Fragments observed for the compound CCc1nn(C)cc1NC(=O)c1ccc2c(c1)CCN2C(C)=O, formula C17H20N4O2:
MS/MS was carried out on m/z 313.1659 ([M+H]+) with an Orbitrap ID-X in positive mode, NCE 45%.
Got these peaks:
109.076 2
120.080 10
123.055 3
137.040 3
146.060 100
162.091 4
188.071 52
